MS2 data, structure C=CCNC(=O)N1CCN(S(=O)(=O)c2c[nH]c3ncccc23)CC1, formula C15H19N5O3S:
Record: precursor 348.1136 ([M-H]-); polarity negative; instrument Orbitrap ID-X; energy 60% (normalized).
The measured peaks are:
large at m/z 179.999	132.032.
medium at m/z 265.076	117.045	116.037	79.957.
small at m/z 184.043.
